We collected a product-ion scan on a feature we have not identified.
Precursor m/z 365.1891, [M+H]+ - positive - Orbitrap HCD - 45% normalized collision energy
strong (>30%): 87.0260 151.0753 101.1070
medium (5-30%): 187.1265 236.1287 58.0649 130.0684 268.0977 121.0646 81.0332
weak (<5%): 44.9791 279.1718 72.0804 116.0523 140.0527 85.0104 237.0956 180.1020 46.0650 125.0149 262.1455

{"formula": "C19H28N2O3S", "smiles": "COc1ccc(CC(=O)N2CCCN(C3CCSC3)CC2)cc1OC"}
